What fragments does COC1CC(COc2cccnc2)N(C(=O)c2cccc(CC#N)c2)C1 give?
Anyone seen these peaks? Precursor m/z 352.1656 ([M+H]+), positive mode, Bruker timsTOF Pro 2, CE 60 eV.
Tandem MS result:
BIG PEAKS (30-100%)	116.0502 [C8H6N+]	144.0450 [C9H6NO+]
MID-SIZE PEAKS (5-30%)	89.0390 [C7H5+]	130.0659 [C9H8N+]	157.0762 [C10H9N2+]
SMALL PEAKS (0-5%)	103.0543 [C8H7+]	257.1286 [C15H17N2O2+]
